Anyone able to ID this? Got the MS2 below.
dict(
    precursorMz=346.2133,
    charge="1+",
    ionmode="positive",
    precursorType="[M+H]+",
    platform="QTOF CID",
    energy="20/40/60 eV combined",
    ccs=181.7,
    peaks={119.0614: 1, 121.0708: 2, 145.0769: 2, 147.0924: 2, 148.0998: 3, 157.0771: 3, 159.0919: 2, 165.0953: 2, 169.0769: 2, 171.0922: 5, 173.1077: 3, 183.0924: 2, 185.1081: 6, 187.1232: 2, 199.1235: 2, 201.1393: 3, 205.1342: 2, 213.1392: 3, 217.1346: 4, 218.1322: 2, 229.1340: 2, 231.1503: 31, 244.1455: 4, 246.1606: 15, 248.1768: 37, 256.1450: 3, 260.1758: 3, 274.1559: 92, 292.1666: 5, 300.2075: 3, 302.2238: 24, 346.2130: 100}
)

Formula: C19H27N3O3
Smiles: O=C(OC1CCC1)N1CCC(c2nccc(C3CCOCC3)n2)CC1
